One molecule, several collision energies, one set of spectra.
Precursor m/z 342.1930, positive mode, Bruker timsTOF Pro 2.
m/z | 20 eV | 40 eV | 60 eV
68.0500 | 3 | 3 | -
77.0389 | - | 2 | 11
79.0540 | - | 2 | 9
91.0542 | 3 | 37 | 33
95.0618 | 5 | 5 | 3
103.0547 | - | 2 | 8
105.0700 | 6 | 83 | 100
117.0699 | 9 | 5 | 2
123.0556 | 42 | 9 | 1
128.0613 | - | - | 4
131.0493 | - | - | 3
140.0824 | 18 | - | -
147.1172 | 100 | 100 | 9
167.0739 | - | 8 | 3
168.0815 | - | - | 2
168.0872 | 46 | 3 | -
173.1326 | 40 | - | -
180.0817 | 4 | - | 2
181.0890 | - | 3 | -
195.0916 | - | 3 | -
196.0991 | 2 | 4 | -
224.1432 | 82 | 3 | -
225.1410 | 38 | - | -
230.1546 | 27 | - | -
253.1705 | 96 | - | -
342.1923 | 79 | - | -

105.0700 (C8H9+) becomes the base peak at high energy, while 147.1172 (C11H15+) holds that role at low energy.
- What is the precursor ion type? [M+H]+
- Assign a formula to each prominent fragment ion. 230.1546 C15H20NO+, 168.0872 C6H10N5O+, 147.1172 C11H15+, 105.0700 C8H9+, 91.0542 C7H7+, 77.0389 C6H5+
- Determine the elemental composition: C18H23N5O2
- SMILES: CC(C)Cc1ccc(CC(=O)N2CC(n3cc(C(N)=O)nn3)C2)cc1
